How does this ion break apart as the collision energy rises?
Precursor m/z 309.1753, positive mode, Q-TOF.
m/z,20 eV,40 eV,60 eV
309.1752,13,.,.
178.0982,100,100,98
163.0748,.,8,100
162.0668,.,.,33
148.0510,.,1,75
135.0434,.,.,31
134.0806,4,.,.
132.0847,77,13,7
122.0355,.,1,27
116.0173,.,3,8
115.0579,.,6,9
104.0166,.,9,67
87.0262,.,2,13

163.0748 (C8H9N3O+) becomes the base peak at high energy, while 178.0982 (C9H12N3O+) holds that role at low energy.
{"adduct": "[M+H]+", "fragments": "178.0982 C9H12N3O+; 163.0748 C8H9N3O+; 162.0668 C8H8N3O+; 148.0510 C7H6N3O+; 135.0434 C6H5N3O+; 132.0847 C6H14NS+; 122.0355 C5H4N3O+; 104.0166 C3H6NOS+", "formula": "C15H24N4OS", "smiles": "CC1CCSCCN1C(=O)Nc1ccc(C(C)(C)C)nn1", "name": "N-(6-tert-butylpyridazin-3-yl)-5-methyl-1,4-thiazepane-4-carboxamide"}
